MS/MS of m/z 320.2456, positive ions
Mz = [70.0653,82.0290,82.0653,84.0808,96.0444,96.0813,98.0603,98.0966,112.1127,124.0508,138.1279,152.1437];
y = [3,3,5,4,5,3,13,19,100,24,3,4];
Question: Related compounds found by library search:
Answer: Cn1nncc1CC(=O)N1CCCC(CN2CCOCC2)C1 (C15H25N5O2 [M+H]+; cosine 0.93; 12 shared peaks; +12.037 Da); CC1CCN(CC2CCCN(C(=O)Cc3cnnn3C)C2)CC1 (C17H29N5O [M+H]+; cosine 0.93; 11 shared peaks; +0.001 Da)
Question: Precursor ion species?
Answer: [M+H]+
Question: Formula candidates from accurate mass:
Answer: C14H30FN5O2 (-0.1 ppm), C17H29N5O (+3.5 ppm), C17H37NS2 (+5.0 ppm); 7 CHNOPSFCl formulas within 10 ppm
Question: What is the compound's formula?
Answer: C17H29N5O
Question: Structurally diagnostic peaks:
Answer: 84.0808 = tetrahydropyridinium (piperidine type)
Question: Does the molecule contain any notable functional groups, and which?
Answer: amide, tertiary amine, piperidine
Question: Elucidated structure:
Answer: Cn1nncc1CC(=O)N1CCCC(CN2CCCCCC2)C1
Question: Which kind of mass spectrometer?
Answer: Bruker timsTOF Pro 2
Question: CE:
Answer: 60 eV
